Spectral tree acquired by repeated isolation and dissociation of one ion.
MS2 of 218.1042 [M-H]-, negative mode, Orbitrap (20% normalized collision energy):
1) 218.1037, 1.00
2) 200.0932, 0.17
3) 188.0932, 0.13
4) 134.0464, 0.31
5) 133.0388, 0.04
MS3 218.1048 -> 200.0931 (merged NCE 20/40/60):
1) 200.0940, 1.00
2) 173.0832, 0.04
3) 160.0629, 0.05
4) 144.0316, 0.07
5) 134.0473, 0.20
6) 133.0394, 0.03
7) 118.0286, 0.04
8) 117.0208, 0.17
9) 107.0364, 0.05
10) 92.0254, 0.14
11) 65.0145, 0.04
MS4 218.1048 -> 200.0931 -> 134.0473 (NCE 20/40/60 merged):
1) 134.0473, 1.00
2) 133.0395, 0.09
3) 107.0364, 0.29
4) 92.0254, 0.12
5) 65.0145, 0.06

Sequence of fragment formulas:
C10H12N5O- -(H2O)-> C10H10N5- -(C5H6)-> C5H4N5-
{"formula": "C10H13N5O", "smiles": "CC(=CCNc1ncnc2nc[nH]c12)CO", "name": "trans-Zeatin"}
